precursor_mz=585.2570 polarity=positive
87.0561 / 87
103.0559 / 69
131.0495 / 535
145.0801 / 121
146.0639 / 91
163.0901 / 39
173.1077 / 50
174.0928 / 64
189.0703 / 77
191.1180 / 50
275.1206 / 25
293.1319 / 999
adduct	[2M+H]+
formula	C15H20N2O2S
fragments	293.1319 C15H21N2O2S+, 191.1180 C11H15N2O+, 174.0928 C11H12NO+, 173.1077 C11H13N2+, 146.0639 C6H12NOS+, 145.0801 C6H13N2S+, 131.0495 C9H7O+, 87.0561 C3H7N2O+
rdbe	7
smiles	CSC(C)C(=O)N1CCNC(=O)CC1c1ccccc1
name	1-[2-(methylsulfanyl)propanoyl]-7-phenyl-1,4-diazepan-5-one
instrument	Bruker timsTOF Pro 2
collision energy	stepped 20/40/60 eV
ccs	233.9
